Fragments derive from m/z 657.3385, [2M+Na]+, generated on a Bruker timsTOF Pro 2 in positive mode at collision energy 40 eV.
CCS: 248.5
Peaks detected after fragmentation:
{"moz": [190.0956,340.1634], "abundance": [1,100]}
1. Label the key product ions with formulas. 340.1634 C17H23N3NaO3+
2. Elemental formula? C17H23N3O3
3. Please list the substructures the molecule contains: amide; urea; benzene ring; piperidine
4. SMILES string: Cc1ccc(OCC(=O)N2CCCC(N3CCNC3=O)C2)cc1
